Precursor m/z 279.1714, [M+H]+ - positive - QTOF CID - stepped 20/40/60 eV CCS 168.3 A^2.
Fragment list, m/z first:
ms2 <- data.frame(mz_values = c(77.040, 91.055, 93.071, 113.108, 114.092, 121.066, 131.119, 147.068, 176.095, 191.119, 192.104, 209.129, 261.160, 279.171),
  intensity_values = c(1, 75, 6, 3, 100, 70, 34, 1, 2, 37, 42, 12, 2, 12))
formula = C15H22N2O3
smiles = COc1ccccc1CC(=O)NCCNC(=O)C(C)C
name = N-{2-[2-(2-methoxyphenyl)acetamido]ethyl}-2-methylpropanamide
